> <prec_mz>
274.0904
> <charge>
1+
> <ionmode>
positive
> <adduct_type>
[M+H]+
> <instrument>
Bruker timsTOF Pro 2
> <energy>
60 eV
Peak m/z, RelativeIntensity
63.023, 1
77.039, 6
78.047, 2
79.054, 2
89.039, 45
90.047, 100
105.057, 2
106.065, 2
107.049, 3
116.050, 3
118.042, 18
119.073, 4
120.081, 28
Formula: C15H15NO2S
Diagnostic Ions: 77.039 = phenyl
Rdbe: 9
Smiles: CNC(=O)c1ccc(CSc2ccccc2O)cc1
